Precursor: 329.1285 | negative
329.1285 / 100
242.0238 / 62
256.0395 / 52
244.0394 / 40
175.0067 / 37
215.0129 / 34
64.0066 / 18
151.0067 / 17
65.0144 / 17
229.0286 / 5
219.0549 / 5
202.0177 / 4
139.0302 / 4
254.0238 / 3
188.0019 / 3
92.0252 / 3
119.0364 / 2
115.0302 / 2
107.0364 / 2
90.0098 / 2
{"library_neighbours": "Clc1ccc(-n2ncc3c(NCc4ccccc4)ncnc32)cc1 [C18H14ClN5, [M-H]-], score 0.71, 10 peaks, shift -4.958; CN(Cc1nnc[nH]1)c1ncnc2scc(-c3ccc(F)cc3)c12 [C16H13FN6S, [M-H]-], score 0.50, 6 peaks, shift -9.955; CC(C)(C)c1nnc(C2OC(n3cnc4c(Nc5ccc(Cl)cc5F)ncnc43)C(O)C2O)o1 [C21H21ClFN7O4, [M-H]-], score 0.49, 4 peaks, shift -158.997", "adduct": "[M-H]-", "formula": "C16H19ClN6", "smiles": "CN(C)CCCNc1ncnc2c1cnn2-c1ccc(Cl)cc1", "instrument": "Orbitrap ID-X, MSn scans merged into one pseudo-MS2", "collision_energy": "merged NCE 20/40/60"}
